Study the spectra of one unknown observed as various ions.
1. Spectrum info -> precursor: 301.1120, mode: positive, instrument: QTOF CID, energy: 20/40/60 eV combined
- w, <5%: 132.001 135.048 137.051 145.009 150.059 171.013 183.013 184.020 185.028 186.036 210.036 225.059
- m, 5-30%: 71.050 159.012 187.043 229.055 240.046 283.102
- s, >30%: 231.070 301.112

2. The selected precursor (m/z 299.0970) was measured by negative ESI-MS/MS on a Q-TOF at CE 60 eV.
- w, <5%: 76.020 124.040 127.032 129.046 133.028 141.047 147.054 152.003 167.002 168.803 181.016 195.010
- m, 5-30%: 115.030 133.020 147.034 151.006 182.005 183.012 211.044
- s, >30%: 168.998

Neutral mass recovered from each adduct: 300.1047 from 301.1120 as [M+H]+; 300.1043 from 299.0970 as [M-H]-.
1. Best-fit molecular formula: C14H18ClFN2O2
2. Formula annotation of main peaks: from the [M-H]- precursor, 183.012 C8H5ClFN2-, 182.005 C8H4ClFN2-, 168.998 C7H3ClFN2-, 151.006 C7H4ClN2-, 133.020 C7H2FN2-
3. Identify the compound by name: N-[4-chloro-3-fluoro-2-(morpholin-4-yl)phenyl]butanamide
4. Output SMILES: CCCC(=O)Nc1ccc(Cl)c(F)c1N1CCOCC1
